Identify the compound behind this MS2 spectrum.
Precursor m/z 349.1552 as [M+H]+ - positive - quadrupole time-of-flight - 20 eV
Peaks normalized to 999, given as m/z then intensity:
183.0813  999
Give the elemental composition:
C21H20N2O3
Translate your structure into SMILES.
Cc1cc(=O)c(C(=O)NCc2ccc(Oc3ccccc3)cc2)cn1C
